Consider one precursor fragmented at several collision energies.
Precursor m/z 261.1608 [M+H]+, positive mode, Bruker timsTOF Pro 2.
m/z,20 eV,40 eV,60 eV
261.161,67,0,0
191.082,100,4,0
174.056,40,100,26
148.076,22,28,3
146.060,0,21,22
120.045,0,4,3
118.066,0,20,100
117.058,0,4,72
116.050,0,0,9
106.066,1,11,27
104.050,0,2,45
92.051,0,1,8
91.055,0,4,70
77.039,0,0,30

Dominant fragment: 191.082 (C10H11N2O2+) at low energy, 118.066 (C8H8N+) at high energy.
1. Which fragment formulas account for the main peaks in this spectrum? 191.082 C10H11N2O2+, 174.056 C10H8NO2+, 148.076 C9H10NO+, 146.060 C9H8NO+, 118.066 C8H8N+, 117.058 C8H7N+, 106.066 C7H8N+, 104.050 C7H6N+
2. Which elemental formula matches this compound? C15H20N2O2
3. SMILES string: CCC(CC)NC(=O)c1ccc2c(c1)CCC(=O)N2
